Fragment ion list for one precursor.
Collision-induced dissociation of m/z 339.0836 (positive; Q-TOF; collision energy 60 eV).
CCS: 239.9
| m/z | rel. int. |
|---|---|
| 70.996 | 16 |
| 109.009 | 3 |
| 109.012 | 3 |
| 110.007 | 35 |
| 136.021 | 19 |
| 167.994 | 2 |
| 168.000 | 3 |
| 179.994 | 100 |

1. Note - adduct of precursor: [M+H]+
2. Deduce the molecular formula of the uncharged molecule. C15H18N2O3S2
3. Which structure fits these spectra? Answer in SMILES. COC(=O)C1CN(Cc2cnc(-c3cccs3)s2)CC(C)O1
